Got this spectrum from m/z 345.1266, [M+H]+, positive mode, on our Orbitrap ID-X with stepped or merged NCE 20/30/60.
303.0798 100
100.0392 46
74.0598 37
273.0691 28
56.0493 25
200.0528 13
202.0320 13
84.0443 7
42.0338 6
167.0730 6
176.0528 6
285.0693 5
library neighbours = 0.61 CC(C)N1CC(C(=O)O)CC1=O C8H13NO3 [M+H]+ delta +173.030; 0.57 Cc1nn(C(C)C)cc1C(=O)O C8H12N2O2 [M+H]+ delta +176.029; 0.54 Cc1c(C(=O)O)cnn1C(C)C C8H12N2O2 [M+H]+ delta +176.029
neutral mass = 344.1195
formula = C18H20N2O3S
fragments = 303.0798 C15H15N2O3S+, 273.0691 C14H13N2O2S+, 202.0320 C11H8NOS+, 200.0528 C12H10NS+, 100.0392 C4H6NO2+, 84.0443 C4H6NO+, 74.0598 C3H8NO+, 56.0493 C3H6N+
groups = imide, urea, benzene ring, thiophene
smiles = CC(C)OCC1C(=O)N(c2cccc(-c3cccs3)c2)C(=O)N1C
